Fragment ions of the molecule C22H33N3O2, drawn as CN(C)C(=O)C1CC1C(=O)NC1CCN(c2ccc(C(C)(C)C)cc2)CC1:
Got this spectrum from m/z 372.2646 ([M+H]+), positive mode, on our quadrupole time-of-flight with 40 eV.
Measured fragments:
             m/z    Abundance [%]
         72.0455                4
        112.0767                6
        132.0814                4
        140.0711              100
        160.1127               34
        162.1288               14
        178.0871                2
        201.1516                3
        214.1591                4
        216.1756               85
        327.2073                6
Collision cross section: 198.3
